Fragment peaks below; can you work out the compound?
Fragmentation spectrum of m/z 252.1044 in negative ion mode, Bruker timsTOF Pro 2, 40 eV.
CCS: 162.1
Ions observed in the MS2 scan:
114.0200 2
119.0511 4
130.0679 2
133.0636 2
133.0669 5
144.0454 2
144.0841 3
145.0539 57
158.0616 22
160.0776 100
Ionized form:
[M-H]-
Monoisotopic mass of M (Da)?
253.1114
What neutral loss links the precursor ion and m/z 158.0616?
C3H7FO2
Formula:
C13H16FNO3
Q: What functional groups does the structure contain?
carboxylic acid, amide, benzene ring, aryl fluoride
Elucidated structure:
CC(NC(=O)C(C)(C)c1ccccc1F)C(=O)O
